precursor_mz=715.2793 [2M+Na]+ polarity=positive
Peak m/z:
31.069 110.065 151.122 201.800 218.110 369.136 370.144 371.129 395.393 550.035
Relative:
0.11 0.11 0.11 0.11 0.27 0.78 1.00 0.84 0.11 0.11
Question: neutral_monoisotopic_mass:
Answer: 346.1448
Question: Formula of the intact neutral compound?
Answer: C19H23ClN2O2
Question: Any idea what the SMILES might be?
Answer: CCCOC1CCCN(C(=O)c2cc(Cl)cc3cccnc23)CC1
Question: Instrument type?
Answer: Bruker timsTOF Pro 2
Question: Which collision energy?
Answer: 40 eV
Question: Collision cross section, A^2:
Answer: 251.1
